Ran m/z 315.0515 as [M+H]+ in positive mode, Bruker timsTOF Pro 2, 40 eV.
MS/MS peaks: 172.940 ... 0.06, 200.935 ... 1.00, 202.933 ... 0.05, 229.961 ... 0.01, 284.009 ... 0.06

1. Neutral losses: CH5N (methylamine) to 284.009
2. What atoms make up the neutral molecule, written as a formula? C13H16BrFN2O
3. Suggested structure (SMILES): c1(C(=O)N2CCCC(NC)C2)cc(Br)ccc1F
